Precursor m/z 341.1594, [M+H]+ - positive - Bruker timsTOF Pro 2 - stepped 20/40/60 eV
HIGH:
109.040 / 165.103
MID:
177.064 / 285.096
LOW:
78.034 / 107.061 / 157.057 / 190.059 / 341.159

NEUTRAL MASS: 340.1511
PRECURSOR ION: C16H20F3N4O+
NEUTRAL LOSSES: C4H8 (butene) to 285.096
FORMULA: C16H19F3N4O
RDBE: 8
GROUPS: amide; pyridine; pyrazole; trifluoromethyl
SMILES: Cc1cc(C(=O)N(CC(F)(F)F)c2ccccn2)nn1C(C)(C)C
